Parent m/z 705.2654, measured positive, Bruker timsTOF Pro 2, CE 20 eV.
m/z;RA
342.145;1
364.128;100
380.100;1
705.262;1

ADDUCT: [2M+Na]+
FORMULA: C18H19N3O4
